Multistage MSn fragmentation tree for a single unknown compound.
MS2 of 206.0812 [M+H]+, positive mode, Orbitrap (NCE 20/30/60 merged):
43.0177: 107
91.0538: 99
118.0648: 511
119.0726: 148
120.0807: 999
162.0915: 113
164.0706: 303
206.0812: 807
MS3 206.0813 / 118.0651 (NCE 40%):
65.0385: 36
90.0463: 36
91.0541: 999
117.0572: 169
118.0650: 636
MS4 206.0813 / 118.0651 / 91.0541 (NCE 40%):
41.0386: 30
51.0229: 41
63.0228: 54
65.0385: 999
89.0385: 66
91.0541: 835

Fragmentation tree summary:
C11H12NO3+, minus C3H4O3 gives C8H8N+, minus CHN gives C7H7+
1. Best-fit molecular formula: C11H11NO3
2. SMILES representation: CC(=O)N1CCc2cc(C(=O)O)ccc21
